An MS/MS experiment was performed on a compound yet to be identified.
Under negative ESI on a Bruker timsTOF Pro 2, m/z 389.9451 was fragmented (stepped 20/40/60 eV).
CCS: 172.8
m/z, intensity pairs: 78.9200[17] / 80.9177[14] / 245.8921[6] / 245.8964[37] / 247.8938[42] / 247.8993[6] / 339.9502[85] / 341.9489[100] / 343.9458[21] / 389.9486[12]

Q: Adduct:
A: [M-H]-
Q: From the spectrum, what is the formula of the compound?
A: C13H9BrClF2N3O2
Q: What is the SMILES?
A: Clc1cc(Br)c(OC(F)F)c(NC(=O)c2cnc(C)cn2)c1
